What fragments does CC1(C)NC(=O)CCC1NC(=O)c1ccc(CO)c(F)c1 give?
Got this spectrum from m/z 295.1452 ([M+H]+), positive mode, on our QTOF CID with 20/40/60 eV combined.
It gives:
Weak, <5% | 77.0387	81.0137	109.0654	125.0404
Medium, 5-30% | 84.0812	97.0452	125.1081	126.0919	277.1352	278.1229	295.1462
Strong, >30% | 107.0298	153.0353
CCS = 173.0
